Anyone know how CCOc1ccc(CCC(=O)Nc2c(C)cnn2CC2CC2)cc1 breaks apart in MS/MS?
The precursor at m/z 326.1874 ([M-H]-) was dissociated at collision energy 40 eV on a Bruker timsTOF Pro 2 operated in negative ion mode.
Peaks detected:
Mass,Height
119.050,100
96.057,12
150.104,11
326.189,7
296.141,2
